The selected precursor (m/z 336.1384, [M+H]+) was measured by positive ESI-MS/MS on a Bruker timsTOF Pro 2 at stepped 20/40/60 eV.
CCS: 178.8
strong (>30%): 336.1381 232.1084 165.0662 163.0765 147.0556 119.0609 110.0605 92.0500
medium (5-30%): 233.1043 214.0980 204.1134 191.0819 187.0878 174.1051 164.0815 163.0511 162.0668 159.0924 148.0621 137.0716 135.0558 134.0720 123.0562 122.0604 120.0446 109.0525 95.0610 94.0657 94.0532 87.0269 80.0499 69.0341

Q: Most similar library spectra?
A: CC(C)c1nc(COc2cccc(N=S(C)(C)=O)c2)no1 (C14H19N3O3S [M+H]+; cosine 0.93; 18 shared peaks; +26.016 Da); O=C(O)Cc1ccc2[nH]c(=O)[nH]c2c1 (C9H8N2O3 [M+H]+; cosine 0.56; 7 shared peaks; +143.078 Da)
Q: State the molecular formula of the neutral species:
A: C16H21N3O3S
Q: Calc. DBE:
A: 8
Q: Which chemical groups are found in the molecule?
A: benzene ring
Q: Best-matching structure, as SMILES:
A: CC(C)c1nc(COc2cccc(N=S3(=O)CCCC3)c2)no1
